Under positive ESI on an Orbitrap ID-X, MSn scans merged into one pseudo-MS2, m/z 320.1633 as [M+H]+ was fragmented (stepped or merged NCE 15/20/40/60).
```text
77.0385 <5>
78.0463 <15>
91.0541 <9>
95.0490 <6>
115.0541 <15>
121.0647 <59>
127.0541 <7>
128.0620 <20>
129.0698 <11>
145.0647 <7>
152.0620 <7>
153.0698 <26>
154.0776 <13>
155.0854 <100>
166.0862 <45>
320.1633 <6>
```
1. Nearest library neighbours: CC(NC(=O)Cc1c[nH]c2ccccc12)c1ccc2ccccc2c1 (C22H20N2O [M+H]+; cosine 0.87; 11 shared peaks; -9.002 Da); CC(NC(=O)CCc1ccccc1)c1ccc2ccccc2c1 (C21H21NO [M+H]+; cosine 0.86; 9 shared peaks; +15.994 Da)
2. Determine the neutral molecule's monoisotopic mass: 319.1572
3. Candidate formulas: C16H21F4NO (+0.3 ppm), C14H26FN3S2 (+2.5 ppm), C13H22F5NO2 (-3.3 ppm), C21H21NO2 (-3.8 ppm), C17H17N7 (+4.6 ppm); 15 CHNOPSFCl formulas within 5 ppm
4. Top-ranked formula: C21H21NO2
5. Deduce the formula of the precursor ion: C21H22NO2+
6. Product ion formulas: 166.0862 C9H12NO2+; 155.0854 C12H11+; 121.0647 C8H9O+
7. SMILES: COc1ccc(CC(=O)NC(C)c2ccc3ccccc3c2)cc1
8. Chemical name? 2-(4-methoxyphenyl)-N-[1-(2-naphthyl)ethyl]acetamide
